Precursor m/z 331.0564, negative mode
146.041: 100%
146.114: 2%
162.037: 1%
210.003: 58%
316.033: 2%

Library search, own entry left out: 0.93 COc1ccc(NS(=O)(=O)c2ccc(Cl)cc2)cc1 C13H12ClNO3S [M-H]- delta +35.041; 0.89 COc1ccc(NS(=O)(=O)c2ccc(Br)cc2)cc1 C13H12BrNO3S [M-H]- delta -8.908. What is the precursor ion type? [M-H]-. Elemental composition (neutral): C16H13FN2O3S. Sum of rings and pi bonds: 11. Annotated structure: c1(OC)ccc(NS(=O)(=O)c2ccc(F)c3ncccc23)cc1. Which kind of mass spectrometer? Bruker timsTOF Pro 2. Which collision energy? 40 eV. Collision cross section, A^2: 172.1.
